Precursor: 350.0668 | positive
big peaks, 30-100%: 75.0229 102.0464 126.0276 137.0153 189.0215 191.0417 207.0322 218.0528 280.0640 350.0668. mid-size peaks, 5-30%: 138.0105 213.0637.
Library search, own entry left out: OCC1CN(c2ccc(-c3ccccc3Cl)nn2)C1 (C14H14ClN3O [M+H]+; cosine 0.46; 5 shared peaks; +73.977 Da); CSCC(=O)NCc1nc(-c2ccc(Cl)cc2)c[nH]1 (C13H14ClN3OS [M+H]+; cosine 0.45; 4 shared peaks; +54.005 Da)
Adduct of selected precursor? [M+H]+
Candidate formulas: C13H17Cl2N3O4 (-0.3 ppm), C11H19Cl2F2N3OS (+0.4 ppm), C17H11ClF3N3 (+0.5 ppm); 52 CHNOPSFCl formulas within 5 ppm
What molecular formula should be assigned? C17H11ClF3N3
What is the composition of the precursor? C17H12ClF3N3+
Peak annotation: 280.0640 C16H11ClN3+; 218.0528 C11H6F2N3+; 189.0215 C10H6ClN2+; 75.0229 C6H3+
m/z 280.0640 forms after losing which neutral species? CHF3
Substructures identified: aniline nitrogen, benzene ring, pyrimidine, trifluoromethyl, aryl chloride
Inferred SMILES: FC(F)(F)c1ccc(Nc2nccc(-c3cccc(Cl)c3)n2)cc1
Instrument: Orbitrap ID-X, MSn scans merged into one pseudo-MS2
Energy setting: stepped or merged NCE 20/40/60
